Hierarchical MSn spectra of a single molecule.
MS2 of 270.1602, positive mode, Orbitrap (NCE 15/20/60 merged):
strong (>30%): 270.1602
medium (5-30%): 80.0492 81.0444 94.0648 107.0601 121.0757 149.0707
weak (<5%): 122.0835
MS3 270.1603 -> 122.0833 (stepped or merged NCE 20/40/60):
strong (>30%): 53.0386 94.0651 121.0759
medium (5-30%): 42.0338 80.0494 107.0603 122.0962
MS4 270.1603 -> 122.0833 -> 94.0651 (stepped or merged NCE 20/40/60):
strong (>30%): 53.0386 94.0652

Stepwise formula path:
C16H20N3O+ -(C9H10NO)-> C7H10N2+ -(CH2N)-> C6H8N+
{"adduct": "[M+H]+", "formula": "C16H19N3O", "name": "rac-(1R,2R)-N-(3,4-dimethylphenyl)-2-(1-methyl-1H-imidazol-5-yl)cyclopropane-1-carboxamide", "smiles": "Cc1ccc(NC(=O)C2CC2c2cncn2C)cc1C"}
